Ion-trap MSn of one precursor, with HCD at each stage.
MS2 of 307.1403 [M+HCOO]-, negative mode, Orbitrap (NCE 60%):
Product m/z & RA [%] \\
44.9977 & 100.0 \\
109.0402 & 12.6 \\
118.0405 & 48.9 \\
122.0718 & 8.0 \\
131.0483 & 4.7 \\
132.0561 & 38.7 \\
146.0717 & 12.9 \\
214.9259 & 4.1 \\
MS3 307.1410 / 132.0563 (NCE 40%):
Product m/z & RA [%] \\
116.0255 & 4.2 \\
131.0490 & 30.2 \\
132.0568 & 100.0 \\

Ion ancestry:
C14H19N4O4-, minus C7H13NO4 gives C7H6N3-
1. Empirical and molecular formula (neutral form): C13H18N4O2
2. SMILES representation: C1CN(c2ncccc2NC(=O)NC2CC2)CCO1
